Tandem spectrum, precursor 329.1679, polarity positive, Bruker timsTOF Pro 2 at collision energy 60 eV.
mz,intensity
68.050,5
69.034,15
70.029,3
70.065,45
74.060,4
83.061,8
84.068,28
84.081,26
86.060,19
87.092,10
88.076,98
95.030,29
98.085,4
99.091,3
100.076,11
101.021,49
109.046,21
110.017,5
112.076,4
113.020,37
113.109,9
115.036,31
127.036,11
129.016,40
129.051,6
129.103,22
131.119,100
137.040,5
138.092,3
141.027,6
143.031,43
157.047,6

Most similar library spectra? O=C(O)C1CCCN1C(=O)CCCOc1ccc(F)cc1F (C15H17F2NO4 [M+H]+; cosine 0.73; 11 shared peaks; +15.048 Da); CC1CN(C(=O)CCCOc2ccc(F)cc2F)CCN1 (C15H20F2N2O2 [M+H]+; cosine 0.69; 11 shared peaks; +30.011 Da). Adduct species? [M+H]+. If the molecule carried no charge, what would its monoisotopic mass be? 328.1598. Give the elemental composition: C16H22F2N2O3. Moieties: amide; alcohol; tertiary amine; benzene ring; piperazine; aryl fluoride. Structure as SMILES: O=C(CCCOc1ccc(F)cc1F)N1CCN(CCO)CC1.
